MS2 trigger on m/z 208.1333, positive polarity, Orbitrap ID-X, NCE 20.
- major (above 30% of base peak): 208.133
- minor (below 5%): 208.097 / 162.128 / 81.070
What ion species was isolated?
[M+H]+
How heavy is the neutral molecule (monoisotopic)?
207.1259
Write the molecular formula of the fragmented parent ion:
C12H18NO2+
Give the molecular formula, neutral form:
C12H17NO2
Anyone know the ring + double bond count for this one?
5
Which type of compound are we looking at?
Organoheterocyclic compounds > Pyridines and derivatives > Hydropyridines
Key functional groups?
pyridine
Deduced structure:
Cc1cc(C2CCCCC2)n(O)c(=O)c1
Chemical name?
Ciclopirox
